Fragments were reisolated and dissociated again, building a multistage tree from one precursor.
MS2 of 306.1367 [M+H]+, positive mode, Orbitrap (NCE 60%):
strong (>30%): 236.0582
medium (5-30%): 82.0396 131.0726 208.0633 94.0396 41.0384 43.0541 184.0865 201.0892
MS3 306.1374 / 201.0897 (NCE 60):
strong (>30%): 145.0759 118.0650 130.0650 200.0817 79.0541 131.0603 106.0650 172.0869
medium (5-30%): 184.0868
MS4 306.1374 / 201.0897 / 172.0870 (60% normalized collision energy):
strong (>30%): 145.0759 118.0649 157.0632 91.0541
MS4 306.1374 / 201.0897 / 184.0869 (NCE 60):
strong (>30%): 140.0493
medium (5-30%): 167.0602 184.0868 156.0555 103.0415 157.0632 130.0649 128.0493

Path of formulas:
C16H21ClN3O+, minus C5H10Cl gives C11H11N3O+, minus CHO gives C10H10N3+
C16H21ClN3O+, minus C5H10Cl gives C11H11N3O+, minus HO gives C11H10N3+
{"formula": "C16H20ClN3O", "smiles": "Cc1c(Cl)cccc1-n1ccnc(NCCC(C)C)c1=O"}
